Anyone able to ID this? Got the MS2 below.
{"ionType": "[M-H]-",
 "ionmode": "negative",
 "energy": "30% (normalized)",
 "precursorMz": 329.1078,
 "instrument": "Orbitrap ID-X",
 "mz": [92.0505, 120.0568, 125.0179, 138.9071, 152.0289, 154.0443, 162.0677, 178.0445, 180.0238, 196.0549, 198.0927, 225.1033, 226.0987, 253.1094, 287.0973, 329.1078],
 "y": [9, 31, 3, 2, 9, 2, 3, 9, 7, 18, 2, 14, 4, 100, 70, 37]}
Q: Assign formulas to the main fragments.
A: 287.0973 C14H15N4OS-, 253.1094 C14H13N4O-, 120.0568 C6H6N3-
Q: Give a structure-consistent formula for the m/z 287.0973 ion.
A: C14H15N4OS-
Q: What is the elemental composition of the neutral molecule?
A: C16H18N4O2S
Q: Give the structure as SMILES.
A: CC(=O)Nc1c2c(nn1CC(=O)NCc1ccccc1)CSC2
